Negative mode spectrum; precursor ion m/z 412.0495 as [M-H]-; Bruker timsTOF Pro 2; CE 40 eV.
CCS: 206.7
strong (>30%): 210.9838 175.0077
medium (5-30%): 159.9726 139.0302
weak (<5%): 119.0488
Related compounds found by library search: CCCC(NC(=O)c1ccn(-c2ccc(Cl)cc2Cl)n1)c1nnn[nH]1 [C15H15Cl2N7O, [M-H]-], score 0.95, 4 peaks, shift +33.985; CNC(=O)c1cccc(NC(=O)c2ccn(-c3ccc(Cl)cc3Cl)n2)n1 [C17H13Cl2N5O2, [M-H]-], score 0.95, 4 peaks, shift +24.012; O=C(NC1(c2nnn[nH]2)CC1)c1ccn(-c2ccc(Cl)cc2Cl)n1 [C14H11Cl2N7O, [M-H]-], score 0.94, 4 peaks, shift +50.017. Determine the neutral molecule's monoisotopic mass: 413.0559. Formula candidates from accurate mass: C18H13Cl2N7O (+2.2 ppm), C12H20Cl2F3N3O3S (+3.2 ppm), C13H13ClFN9O2S (-4.3 ppm), C9H16Cl2F3N7O4 (-6.1 ppm); 237 CHNOPSFCl formulas within 10 ppm. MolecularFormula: C18H13Cl2N7O. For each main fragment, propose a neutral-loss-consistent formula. 210.9838 C9H5Cl2N2-; 175.0077 C9H4ClN2-; 139.0302 C9H3N2-. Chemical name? rel-1-(2,4-dichlorophenyl)-N-[(R)-phenyl(1H-1,2,3,4-tetrazol-5-yl)methyl]-1H-pyrazole-3-carboxamide. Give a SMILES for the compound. n1[nH]nnc1C(NC(=O)c1ccn(-c2ccc(Cl)cc2Cl)n1)c1ccccc1.
